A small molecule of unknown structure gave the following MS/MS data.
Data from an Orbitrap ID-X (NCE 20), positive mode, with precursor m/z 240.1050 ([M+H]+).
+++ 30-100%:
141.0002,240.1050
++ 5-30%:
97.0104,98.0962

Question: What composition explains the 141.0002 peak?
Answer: C6H5O2S+
Question: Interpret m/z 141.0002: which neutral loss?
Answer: C6H13N
Question: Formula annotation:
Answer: C12H17NO2S
Question: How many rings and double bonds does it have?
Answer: 5
Question: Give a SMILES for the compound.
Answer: c1(CN2CCCCC2C)ccc(C(=O)O)s1
